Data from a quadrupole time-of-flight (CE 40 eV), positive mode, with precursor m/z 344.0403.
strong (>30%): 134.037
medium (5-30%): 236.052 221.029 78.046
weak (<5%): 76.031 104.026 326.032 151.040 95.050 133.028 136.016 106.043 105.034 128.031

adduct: [M+H]+
neutral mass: 343.0326
formula: C14H11F2NO5S
rdbe: 9
groups: carboxylic acid; methoxy; aniline nitrogen; sulfonamide; benzene ring; aryl fluoride
smiles: COc1ccc(S(=O)(=O)Nc2ccc(F)c(F)c2)cc1C(=O)O
